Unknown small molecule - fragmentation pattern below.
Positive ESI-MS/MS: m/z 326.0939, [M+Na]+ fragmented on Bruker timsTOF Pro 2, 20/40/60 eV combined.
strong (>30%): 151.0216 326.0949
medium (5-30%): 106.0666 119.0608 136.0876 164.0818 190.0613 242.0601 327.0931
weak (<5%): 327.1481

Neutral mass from [M+Na]+: 326.0939 - 22.9892 = 303.1047 Da.
Taking C15H17N3O2S from the 45 candidates at 10 ppm (+1.8 ppm error, RDBE 9).
My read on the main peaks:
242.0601 C12H13NNaOS+, loss of C3H4N2O
164.0818 C8H10N3O+, loss of C7H7NaOS
151.0216 C8H7OS+, loss of C7H10N3NaO
136.0876 C7H10N3+, loss of C8H7NaO2S
119.0608 C7H7N2+, loss of C8H10NNaO2S
Substructures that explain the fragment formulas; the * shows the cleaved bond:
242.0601 *C1CCCN1C(=O)c1cc2c(s1)CCC2
151.0216 *C(=O)c1cc2c(s1)CCC2
The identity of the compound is Cc1nc(C2CCCN2C(=O)c2cc3c(s2)CCC3)no1, formula C15H17N3O2S.
The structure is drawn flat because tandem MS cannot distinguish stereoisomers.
